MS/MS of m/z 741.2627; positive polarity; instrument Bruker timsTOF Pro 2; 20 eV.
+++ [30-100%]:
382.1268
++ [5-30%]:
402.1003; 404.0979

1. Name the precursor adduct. [2M+Na]+
2. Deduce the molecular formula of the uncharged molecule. C19H21NO6
3. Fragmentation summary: 382.1268 C19H21NNaO6+
